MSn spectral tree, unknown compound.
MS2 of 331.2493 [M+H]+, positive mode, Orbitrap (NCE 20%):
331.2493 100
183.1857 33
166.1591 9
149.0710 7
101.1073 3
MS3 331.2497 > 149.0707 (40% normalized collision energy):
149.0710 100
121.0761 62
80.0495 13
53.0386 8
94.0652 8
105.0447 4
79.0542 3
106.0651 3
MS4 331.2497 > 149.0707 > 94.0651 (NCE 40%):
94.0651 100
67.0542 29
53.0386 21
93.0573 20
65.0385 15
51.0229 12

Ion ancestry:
C19H31N4O+ -(C11H22N2)-> C8H9N2O+ -(C2HNO)-> C6H8N+
{"formula": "C19H30N4O", "smiles": "Cc1ccc(NC(=O)NCC2CCCN2C2CCCCC2)c(C)n1"}
